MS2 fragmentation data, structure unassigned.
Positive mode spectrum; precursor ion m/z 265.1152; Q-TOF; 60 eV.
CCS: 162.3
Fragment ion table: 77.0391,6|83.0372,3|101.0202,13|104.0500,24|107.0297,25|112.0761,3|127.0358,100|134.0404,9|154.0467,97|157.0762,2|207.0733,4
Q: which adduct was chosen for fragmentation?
[M+H]+
Deduce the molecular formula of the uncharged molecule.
C14H14F2N2O
Candidate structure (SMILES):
CCCc1cc(=O)[nH]c(-c2ccc(C(F)F)cc2)n1
